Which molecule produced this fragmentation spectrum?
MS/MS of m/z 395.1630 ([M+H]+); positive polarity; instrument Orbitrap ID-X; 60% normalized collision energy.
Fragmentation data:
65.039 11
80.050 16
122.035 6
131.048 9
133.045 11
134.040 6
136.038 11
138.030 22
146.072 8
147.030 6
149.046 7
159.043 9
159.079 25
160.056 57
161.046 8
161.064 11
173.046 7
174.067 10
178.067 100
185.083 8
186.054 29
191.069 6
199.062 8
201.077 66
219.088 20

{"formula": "C20H19FN6O2", "smiles": "O=C(NO)c1cnc(N2CC3C(C2)C3NCc2ccc3cc(F)ccc3n2)nc1", "name": "Nanatinostat"}
